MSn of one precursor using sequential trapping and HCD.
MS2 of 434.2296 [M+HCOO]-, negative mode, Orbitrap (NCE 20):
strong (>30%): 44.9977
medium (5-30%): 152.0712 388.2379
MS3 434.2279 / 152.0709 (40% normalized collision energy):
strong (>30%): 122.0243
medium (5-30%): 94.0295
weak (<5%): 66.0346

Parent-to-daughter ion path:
C22H32N3O6-, minus C14H22N2O4 gives C8H10NO2-
Formula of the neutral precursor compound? C21H31N3O4. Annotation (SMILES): COc1cccc(NC(=O)NC2CC3CCC(C2)N3C2CCOCC2)c1OC.
